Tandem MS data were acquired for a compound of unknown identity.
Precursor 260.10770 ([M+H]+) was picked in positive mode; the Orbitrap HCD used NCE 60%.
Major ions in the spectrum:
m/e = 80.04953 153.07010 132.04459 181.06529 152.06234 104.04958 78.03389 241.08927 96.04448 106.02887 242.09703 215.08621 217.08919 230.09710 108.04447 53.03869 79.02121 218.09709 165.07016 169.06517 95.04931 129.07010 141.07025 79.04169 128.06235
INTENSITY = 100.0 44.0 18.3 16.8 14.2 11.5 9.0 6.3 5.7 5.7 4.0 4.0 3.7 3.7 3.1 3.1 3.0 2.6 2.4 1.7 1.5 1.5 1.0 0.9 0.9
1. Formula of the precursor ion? C18H14NO+
2. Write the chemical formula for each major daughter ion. 241.08927 C18H11N+, 181.06529 C13H9O+, 153.07010 C12H9+, 152.06234 C12H8+, 132.04459 C8H6NO+, 104.04958 C7H6N+, 80.04953 C5H6N+, 78.03389 C5H4N+
3. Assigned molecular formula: C18H13NO
4. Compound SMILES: c12ccccc1cc(C=CC(=O)c1cccnc1)cc2
